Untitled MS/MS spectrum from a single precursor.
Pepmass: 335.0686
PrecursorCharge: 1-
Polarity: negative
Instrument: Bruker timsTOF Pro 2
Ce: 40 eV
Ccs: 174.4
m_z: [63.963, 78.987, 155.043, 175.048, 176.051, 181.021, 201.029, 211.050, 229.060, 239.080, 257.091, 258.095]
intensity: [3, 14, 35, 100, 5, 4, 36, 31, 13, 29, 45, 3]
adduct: [M-H]-
neutral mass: 336.0755
precursor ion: C13H14F3N2O3S-
fragments: 257.091 C12H12F3N2O-, 201.029 C8H4F3N2O-, 175.048 C7H6F3N2-
formula: C13H15F3N2O3S
rdbe: 6
groups: amide; aniline nitrogen; sulfonamide; benzene ring; trifluoromethyl
smiles: CS(=O)(=O)Nc1ccc(C(F)(F)F)cc1NC(=O)C1CCC1
